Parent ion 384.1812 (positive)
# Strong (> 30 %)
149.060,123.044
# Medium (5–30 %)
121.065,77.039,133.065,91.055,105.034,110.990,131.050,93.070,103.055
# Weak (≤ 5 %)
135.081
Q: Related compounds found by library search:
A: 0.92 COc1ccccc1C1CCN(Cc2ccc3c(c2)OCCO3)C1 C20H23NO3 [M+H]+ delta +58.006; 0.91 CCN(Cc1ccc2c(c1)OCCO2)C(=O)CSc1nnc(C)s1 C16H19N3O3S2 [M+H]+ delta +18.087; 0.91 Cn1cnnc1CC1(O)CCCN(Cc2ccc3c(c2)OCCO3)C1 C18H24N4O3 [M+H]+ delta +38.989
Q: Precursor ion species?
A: [M+H]+
Q: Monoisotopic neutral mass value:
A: 383.1733
Q: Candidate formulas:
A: C22H25NO5 (+1.7 ppm), C11H24F2N9O2P (-5.1 ppm), C17H25F4NO4 (+5.1 ppm), C17H34ClNO2S2 (+5.2 ppm), C16H23F2N7S (+9.3 ppm); 69 CHNOPSFCl formulas within 10 ppm
Q: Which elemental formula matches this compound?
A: C22H25NO5
Q: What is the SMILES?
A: COc1ccc(C2(C(=O)NCc3ccc4c(c3)OCCO4)CCOCC2)cc1
Q: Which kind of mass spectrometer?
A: Bruker timsTOF Pro 2
Q: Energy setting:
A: 60 eV
Q: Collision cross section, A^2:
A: 190.8
